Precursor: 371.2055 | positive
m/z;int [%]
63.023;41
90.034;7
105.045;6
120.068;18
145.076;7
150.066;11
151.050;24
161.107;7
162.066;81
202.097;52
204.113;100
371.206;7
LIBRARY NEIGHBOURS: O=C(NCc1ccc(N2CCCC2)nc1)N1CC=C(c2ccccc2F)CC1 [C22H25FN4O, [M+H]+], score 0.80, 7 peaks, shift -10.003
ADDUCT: [M+H]+
CANDIDATE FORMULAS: C18H25F3N4O (+0.5 ppm), C8H23F5N10O (+1.6 ppm), C12H27FN6O6 (+1.7 ppm), C14H27N8O2P (-3.3 ppm), C11H22F4N10 (+4.6 ppm); 30 CHNOPSFCl formulas within 5 ppm
FORMULA: C18H25F3N4O
GROUPS: urea, pyridine, pyrrolidine, trifluoromethyl
SMILES: O=C(NCc1ccnc(N2CCCC2)c1)NC1CCC(C(F)(F)F)CC1
INSTRUMENT: Orbitrap ID-X, MSn scans merged into one pseudo-MS2
COLLISION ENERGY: stepped or merged NCE 20/40/45/60
